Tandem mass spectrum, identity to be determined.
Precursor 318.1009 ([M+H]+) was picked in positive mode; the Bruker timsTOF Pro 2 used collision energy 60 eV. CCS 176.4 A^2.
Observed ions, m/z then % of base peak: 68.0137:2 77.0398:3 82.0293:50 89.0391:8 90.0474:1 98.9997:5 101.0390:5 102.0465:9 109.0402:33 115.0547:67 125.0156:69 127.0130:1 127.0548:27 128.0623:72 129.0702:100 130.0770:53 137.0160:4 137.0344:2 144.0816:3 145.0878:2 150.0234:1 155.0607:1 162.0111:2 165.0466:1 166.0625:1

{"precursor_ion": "C16H17ClN3O2+", "fragments": "129.0702 C10H9+; 128.0623 C10H8+; 125.0156 C7H6Cl+", "diagnostic_ions": "125.0156 = chlorobenzyl", "formula": "C16H16ClN3O2", "rdbe": "10", "groups": "amide, methoxy, benzene ring, pyrrolidine, pyrimidine, aryl chloride", "smiles": "COc1cc(C(=O)N2CCC(c3cccc(Cl)c3)C2)ncn1"}
